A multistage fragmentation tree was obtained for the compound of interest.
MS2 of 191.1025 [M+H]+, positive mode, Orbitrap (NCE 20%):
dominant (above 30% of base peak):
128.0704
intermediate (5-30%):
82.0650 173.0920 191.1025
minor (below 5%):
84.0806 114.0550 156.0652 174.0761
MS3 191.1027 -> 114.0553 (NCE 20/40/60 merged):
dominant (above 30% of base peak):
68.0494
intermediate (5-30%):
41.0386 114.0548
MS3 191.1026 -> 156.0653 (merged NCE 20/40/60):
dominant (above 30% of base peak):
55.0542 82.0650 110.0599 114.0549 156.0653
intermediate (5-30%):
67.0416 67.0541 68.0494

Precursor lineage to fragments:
C7H15N2O4+ -(C2H7NO2)-> C5H8NO2+
C7H15N2O4+ -(H5NO)-> C7H10NO3+
Question: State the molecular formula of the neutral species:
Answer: C7H14N2O4
Question: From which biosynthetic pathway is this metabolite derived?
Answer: Amino acids and Peptides > Small peptides > Aminoacids
Question: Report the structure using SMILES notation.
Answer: NC(CCCC(N)C(=O)O)C(=O)O
Question: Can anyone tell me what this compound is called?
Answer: 2,6-Diaminopimelic acid
Question: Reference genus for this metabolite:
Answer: Streptomyces
